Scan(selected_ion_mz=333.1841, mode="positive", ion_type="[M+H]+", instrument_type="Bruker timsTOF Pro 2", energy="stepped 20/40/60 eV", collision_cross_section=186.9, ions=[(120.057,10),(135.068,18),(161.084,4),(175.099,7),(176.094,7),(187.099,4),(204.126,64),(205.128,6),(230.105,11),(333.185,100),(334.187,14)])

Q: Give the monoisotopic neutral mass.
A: 332.1761
Q: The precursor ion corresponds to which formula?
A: C16H22FN6O+
Q: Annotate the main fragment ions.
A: 230.105 C11H12N5O+
Q: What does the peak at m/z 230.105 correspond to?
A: C11H12N5O+
Q: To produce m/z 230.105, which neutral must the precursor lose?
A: C5H10FN
Q: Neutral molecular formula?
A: C16H21FN6O
Q: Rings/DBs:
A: 9
Q: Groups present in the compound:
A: aniline nitrogen; urea; pyrrolidine; imidazole
Q: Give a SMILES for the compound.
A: O=C(NC1CCC(F)C1)N1CCC(Nc2ccc3nccn3n2)C1
Q: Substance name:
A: N-(3-fluorocyclopentyl)-3-({imidazo[1,2-b]pyridazin-6-yl}amino)pyrrolidine-1-carboxamide
